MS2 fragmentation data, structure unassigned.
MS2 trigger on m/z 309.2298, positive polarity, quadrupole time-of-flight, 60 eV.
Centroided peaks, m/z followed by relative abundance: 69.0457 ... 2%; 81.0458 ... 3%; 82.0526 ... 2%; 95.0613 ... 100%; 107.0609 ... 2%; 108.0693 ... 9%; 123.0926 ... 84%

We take [M+H]+, so the intact neutral weighs 309.2298 - 1.0073 = 308.2225 Da.
Q: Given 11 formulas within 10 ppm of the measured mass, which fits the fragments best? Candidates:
C16H28N4O2 +4.2 ppm, 100%
C21H28N2 -8.8 ppm, 100%
C9H25FN10O +9.2 ppm, 99%
C16H28N4O2 or C21H28N2? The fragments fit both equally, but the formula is C16H28N4O2 (+4.2 ppm, RDBE 5).
Consistent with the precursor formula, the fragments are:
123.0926 C7H11N2+, loss of C9H18N2O2
108.0693 C6H8N2+, loss of C10H21N2O2
95.0613 C5H7N2+, loss of C11H22N2O2
Fragment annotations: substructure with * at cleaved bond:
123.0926 *C(C)c1nccn1CC
95.0613 *c1nccn1CC
Taken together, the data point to C(C)(NC(=O)N1CCCOC(C(C)C)C1)c1nccn1CC (C16H28N4O2).
